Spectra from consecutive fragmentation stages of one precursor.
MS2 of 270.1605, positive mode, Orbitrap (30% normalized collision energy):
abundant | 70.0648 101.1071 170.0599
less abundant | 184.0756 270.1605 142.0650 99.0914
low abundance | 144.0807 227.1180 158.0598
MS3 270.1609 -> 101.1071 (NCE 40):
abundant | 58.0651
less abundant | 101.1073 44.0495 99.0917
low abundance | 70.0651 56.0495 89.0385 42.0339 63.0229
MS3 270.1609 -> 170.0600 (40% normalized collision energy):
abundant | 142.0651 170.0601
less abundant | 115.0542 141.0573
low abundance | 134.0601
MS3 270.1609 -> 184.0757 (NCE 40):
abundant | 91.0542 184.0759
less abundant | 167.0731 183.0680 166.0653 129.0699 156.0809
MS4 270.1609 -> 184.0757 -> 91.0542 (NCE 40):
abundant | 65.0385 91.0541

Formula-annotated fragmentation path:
C16H20N3O+ -(C5H12N2)-> C11H8NO+
C16H20N3O+ -(C4H10N2)-> C12H10NO+ -(C5H3NO)-> C7H7+
adduct: [M+H]+
formula: C16H19N3O
smiles: c1ccc2c(c1)CCC2Cc1nc(C2CCCN2)no1
